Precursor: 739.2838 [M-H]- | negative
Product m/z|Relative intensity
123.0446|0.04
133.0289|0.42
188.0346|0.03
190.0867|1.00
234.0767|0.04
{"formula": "C37H48N4O8S2", "precursor_ion": "C37H47N4O8S2-", "smiles": "C(CC)(NC(=O)C(NC(=O)COc1cc2c(cc1SC)N(c1ccccc1)CC(CCCC)(CCCC)NS2(=O)=O)c1ccc(O)cc1)C(=O)O", "name": "Odevixibat", "instrument": "Orbitrap ID-X", "collision_energy": "NCE 30"}
